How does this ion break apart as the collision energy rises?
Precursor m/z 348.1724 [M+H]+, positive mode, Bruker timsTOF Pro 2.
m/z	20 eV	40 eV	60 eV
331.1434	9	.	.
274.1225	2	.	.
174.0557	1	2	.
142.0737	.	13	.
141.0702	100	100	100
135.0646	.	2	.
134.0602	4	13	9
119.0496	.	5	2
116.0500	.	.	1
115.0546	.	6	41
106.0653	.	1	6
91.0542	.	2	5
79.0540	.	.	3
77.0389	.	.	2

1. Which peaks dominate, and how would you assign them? 141.0702 C11H9+; 134.0602 C8H8NO+
2. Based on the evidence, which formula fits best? C21H21N3O2
3. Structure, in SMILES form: CN(Cc1cccc(C(N)=O)c1)C(=O)NCc1ccc2ccccc2c1
